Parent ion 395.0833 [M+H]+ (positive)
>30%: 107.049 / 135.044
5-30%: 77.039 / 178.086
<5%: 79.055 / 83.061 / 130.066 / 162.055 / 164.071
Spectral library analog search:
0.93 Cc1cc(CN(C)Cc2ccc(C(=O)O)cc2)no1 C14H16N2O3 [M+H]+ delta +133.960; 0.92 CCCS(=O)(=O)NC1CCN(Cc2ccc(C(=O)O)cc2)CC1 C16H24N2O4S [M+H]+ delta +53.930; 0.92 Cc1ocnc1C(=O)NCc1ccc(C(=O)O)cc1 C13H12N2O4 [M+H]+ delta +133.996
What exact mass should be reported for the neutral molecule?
394.0754
Neutral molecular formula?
C18H19ClN2O4S
Any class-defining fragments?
77.039 = phenyl
Assigned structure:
O=C(O)c1ccc(CN2CCN(S(=O)(=O)c3ccc(Cl)cc3)CC2)cc1
MS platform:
Bruker timsTOF Pro 2
Collision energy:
60 eV
Collision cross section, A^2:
194.4
